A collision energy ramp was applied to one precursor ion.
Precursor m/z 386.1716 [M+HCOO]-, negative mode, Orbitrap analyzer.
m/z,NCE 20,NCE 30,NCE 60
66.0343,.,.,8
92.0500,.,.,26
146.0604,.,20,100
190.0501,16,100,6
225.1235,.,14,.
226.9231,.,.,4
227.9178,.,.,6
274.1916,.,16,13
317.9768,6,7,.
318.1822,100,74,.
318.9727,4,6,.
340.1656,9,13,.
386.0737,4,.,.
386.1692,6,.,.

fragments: 340.1656 C19H22N3O3-; 225.1235 C11H17N2O3-; 190.0501 C10H8NO3-; 146.0604 C9H8NO-; 92.0500 C6H6N-
formula: C19H23N3O3
smiles: Cc1c(OCC(=O)N2CCN(c3ccccc3)CC2)c(=O)ccn1C
